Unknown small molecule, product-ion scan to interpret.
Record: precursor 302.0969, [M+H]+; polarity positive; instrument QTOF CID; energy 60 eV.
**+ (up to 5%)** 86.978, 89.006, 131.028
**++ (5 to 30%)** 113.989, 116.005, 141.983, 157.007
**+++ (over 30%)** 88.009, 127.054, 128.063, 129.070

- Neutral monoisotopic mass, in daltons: 301.0885
- What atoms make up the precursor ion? C15H16N3O2S+
- Product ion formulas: 157.007 C5H5N2O2S+, 141.983 C4H2N2O2S+, 129.070 C10H9+, 128.063 C10H8+, 127.054 C10H7+, 116.005 C3H4N2OS+, 113.989 C3H2N2OS+, 88.009 C2H4N2S+
- Identify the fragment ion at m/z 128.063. C10H8+
- Mass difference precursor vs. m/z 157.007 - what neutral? C10H11N
- Formula: C15H15N3O2S
- Rings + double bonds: 10
- What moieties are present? methoxy, urea, benzene ring, pyrrolidine, thiazole
- Please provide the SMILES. COc1cnc(NC(=O)N2C3CCC2c2ccccc23)s1
